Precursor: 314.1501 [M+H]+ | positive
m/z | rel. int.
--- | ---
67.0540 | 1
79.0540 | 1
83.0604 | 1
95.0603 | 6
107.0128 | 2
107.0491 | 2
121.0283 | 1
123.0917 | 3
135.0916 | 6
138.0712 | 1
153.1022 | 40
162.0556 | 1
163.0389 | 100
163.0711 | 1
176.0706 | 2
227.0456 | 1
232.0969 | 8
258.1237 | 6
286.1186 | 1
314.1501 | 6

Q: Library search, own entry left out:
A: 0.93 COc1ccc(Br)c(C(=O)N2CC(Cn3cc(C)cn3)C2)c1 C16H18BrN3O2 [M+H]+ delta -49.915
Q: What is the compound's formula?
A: C17H19N3O3
Q: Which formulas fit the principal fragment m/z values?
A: 258.1237 C14H16N3O2+; 232.0969 C13H14NO3+; 163.0389 C9H7O3+
Q: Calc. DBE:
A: 10
Q: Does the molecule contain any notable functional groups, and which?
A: amide; benzene ring; pyrazole
Q: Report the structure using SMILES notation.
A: Cc1cnn(CC2CN(C(=O)c3cccc4c3OCCO4)C2)c1
Q: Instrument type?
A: Orbitrap ID-X
Q: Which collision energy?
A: 45% (normalized)
